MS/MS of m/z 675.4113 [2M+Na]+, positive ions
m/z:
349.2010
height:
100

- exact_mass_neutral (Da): 326.2107
- Deduce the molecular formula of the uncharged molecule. C19H26N4O
- Instrument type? Bruker timsTOF Pro 2
- Which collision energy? 60 eV
- Collision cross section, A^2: 254.5
